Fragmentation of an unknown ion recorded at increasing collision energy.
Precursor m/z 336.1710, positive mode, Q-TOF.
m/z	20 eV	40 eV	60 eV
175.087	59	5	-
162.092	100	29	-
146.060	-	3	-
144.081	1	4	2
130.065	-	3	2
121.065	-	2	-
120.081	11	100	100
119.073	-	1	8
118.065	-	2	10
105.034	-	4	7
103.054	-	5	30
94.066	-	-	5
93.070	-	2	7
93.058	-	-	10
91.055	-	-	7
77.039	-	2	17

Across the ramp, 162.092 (C10H12NO+) is the base peak at the low end and 120.081 (C8H10N+) at the high end.
Which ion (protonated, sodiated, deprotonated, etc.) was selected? [M+H]+. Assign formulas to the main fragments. 175.087 C10H11N2O+; 162.092 C10H12NO+; 120.081 C8H10N+; 103.054 C8H7+; 93.058 C6H7N+; 77.039 C6H5+. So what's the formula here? C20H21N3O2. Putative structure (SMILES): CC(=O)Nc1cccc(C(C)NCc2cc(-c3ccccc3)on2)c1.
